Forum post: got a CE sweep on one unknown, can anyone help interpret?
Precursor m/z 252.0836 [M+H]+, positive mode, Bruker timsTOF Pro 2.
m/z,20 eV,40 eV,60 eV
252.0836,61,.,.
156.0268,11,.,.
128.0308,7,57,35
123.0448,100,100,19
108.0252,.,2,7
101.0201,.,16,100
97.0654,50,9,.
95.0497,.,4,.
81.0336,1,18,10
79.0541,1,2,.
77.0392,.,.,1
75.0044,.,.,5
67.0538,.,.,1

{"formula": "C13H11F2NO2", "smiles": "Cc1cc(C(=O)Nc2ccc(F)cc2F)c(C)o1", "name": "N-(2,4-difluorophenyl)-2,5-dimethylfuran-3-carboxamide"}
